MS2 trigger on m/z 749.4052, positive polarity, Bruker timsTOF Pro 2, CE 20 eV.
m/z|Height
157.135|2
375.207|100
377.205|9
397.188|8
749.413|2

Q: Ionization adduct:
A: [2M+H]+
Q: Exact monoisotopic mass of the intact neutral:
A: 374.1988
Q: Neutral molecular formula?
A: C16H30N4O4S
Q: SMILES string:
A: CS(=O)(=O)N1CCC(CNC(=O)NCC(=O)NC2CCCCC2)CC1
